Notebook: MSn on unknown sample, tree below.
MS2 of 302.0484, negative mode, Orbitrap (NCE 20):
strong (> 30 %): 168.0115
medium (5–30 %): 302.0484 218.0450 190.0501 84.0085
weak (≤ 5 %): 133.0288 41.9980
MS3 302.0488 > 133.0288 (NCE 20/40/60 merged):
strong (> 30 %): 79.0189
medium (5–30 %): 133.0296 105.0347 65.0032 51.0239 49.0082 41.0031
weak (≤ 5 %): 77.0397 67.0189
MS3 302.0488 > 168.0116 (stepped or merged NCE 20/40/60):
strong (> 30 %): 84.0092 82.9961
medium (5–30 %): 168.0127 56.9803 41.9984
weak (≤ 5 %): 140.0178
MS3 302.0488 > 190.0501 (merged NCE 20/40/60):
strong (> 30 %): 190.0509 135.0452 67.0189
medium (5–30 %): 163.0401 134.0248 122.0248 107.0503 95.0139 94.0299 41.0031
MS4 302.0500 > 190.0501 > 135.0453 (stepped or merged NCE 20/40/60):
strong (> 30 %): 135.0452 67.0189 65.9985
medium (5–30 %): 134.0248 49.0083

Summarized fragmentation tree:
C15H12NO4S- -(C7H7NO2S)-> C8H5O2-
C15H12NO4S- -(C8H6O2)-> C7H6NO2S-
C15H12NO4S- -(C5H4OS)-> C10H8NO3- -(C2HNO)-> C8H7O2-
1. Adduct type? [M-H]-
2. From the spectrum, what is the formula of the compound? C15H13NO4S
3. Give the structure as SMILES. O=C(NCC(O)c1ccc(-c2ccco2)o1)c1cccs1
